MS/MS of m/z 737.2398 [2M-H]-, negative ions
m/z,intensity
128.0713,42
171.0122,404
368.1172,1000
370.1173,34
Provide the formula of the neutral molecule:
C17H23NO6S
Translate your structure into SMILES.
CS(=O)(=O)c1ccc(OCCCC(=O)N2CCCC(C(=O)O)C2)cc1
Which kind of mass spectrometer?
Bruker timsTOF Pro 2
Energy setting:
40 eV
Collision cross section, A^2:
270.0
